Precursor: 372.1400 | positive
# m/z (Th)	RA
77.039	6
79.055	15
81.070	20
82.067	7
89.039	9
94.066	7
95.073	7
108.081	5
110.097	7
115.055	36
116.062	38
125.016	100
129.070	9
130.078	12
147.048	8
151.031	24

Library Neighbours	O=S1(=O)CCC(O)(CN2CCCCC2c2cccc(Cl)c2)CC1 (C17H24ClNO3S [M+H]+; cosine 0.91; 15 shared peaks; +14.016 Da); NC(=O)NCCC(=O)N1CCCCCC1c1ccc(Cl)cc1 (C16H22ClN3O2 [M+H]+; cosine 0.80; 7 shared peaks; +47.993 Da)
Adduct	[M+H]+
Candidate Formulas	C18H24Cl2FN3 (-1.1 ppm), C18H26ClNO3S (+1.4 ppm), C8H18F5N7O4 (-3.6 ppm), C9H22F4N5O4P (-4.9 ppm); 91 CHNOPSFCl formulas within 10 ppm
Formula	C18H26ClNO3S
Precursor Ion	C18H27ClNO3S+
Fragments	125.016 C7H6Cl+, 116.062 C9H8+, 115.055 C9H7+
Smiles	O=S1(=O)CCC(O)(CN2CCCCC2Cc2cccc(Cl)c2)CC1
Instrument	Bruker timsTOF Pro 2
Collision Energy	60 eV
Ccs	183.9
